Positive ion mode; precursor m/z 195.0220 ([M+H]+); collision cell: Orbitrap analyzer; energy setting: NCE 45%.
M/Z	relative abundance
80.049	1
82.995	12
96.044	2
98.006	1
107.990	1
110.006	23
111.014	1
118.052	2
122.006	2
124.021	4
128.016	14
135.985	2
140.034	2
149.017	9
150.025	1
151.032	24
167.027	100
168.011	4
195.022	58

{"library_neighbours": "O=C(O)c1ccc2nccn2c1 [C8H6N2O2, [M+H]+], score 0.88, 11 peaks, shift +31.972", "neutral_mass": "194.0150", "formula": "C8H6N2O2S", "fragments": "167.027 C7H7N2OS+; 151.032 C7H7N2S+; 149.017 C7H5N2S+", "rdbe": "7", "groups": "carboxylic acid; pyridine", "smiles": "Cc1nsc2ncc(C(=O)O)cc12", "name": "3-methyl-[1,2]thiazolo[5,4-b]pyridine-5-carboxylic acid"}
